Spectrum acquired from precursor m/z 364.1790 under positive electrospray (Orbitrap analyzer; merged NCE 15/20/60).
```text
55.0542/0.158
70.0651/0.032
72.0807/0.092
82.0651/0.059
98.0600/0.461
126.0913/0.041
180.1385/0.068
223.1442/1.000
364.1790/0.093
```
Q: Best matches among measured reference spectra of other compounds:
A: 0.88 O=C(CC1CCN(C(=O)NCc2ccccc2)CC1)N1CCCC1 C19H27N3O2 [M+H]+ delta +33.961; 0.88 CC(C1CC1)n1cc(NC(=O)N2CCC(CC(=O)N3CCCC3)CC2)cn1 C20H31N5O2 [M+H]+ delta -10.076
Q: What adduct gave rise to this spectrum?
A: [M+H]+
Q: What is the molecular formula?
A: C19H26ClN3O2
Q: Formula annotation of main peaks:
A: 223.1442 C12H19N2O2+; 180.1385 C11H18NO+; 98.0600 C5H8NO+; 72.0807 C4H10N+; 55.0542 C4H7+
Q: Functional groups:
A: amide, urea, benzene ring, piperidine, pyrrolidine, aryl chloride
Q: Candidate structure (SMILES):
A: C1CC(CC(=O)N2CCCC2)CCN1C(=O)Nc1cc(Cl)ccc1C
Q: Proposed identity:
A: N-(5-CHLORO-2-METHYLPHENYL)-4-[2-OXO-2-(PYRROLIDIN-1-YL)ETHYL]PIPERIDINE-1-CARBOXAMIDE
